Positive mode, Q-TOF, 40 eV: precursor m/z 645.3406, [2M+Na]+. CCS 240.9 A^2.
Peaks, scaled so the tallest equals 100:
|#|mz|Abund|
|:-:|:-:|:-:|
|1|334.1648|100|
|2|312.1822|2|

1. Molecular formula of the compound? C17H21N5O
2. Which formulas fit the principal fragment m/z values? 334.1648 C17H21N5NaO+
